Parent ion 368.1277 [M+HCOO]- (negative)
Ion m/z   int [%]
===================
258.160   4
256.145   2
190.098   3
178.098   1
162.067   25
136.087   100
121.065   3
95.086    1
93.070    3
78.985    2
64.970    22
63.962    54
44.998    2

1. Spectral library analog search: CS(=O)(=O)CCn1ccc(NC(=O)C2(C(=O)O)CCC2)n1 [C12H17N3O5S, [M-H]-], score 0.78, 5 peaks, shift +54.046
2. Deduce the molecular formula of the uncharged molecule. C15H21N3O3S
3. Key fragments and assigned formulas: 258.160 C15H20N3O-, 162.067 C8H8N3O-, 136.087 C7H10N3-, 64.970 HO2S-, 63.962 O2S-
4. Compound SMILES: Cc1c(NC(=O)C2CC23CCS(=O)(=O)CC3)n[nH]c1C1CC1
5. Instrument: Orbitrap ID-X
6. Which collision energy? NCE 60
